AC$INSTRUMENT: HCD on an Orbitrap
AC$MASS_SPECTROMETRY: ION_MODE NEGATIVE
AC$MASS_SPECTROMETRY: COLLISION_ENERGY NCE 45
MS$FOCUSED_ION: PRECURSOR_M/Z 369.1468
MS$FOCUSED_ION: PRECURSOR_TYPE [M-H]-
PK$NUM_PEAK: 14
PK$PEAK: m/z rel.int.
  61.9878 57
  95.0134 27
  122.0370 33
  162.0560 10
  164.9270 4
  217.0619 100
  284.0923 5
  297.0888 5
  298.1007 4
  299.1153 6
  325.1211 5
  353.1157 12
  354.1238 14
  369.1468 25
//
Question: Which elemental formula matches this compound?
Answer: C20H22N2O5
Question: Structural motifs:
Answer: amide; lactam; methoxy; benzene ring
Question: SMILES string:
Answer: COc1cc(OC)cc(C(=O)Nc2ccc(N3CCCC3=O)c(OC)c2)c1
